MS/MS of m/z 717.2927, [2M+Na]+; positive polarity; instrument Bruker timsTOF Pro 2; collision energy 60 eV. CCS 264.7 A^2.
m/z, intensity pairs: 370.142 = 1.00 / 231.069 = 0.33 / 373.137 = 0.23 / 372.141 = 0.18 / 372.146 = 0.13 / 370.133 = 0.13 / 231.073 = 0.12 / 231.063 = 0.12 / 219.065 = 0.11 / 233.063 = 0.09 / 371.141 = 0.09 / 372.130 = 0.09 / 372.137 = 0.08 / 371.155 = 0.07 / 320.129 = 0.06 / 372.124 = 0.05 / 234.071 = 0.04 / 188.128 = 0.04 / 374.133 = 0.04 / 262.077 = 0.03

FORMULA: C17H22ClN5O
PRECURSOR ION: C34H44Cl2N10NaO2+
SMILES: c1cc(-c2nnc(CN3CCCNC(=O)C3CC)n2C)ccc1Cl
